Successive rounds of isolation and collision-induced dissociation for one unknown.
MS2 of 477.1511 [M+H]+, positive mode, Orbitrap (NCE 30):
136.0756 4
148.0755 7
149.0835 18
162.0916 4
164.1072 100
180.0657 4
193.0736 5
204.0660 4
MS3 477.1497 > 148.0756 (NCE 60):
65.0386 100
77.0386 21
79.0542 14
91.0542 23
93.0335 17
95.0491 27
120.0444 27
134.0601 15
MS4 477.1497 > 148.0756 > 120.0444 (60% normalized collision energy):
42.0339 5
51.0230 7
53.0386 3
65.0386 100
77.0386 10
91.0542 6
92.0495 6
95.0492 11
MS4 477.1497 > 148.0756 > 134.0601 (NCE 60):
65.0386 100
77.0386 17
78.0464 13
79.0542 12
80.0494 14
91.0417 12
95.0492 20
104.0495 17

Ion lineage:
C22H25N2O10+ -(C13H15NO9)-> C9H10NO+ -(C2H4)-> C7H6NO+
C22H25N2O10+ -(C13H15NO9)-> C9H10NO+ -(CH2)-> C8H8NO+
{"formula": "C22H24N2O10", "class": "Organic acids and derivatives > Carboxylic acids and derivatives > Tetracarboxylic acids and derivatives", "smiles": "O=C(O)CN(CC(=O)O)c1ccccc1OCCOc1ccccc1N(CC(=O)O)CC(=O)O", "name": "BAPTA"}
